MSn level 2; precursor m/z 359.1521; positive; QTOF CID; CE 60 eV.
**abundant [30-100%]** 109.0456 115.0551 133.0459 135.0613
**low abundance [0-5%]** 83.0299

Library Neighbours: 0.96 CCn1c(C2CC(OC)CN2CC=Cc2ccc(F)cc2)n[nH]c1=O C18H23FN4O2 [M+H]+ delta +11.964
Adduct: [M+H]+
Formula: C18H19FN4O3
Fragments: 135.0613 C9H8F+; 133.0459 C9H6F+; 109.0456 C7H6F+
Diagnostic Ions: 109.0456 = fluorobenzyl
Smiles: Nc1nnc(C23COCC2CN(C(=O)C2(c4ccccc4F)CC2)C3)o1
